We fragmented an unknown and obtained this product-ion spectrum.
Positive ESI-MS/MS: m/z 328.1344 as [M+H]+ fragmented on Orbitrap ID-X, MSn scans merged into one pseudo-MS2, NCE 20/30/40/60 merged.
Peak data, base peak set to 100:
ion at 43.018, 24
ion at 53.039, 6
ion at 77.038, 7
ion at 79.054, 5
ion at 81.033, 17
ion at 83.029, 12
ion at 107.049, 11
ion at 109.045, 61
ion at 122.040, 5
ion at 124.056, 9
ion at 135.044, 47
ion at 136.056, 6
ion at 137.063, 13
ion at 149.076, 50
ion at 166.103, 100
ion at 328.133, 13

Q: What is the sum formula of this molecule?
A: C19H18FNO3
Q: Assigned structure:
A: O=C(NCC1(c2ccc(F)cc2)CC1)C1COc2ccccc2O1
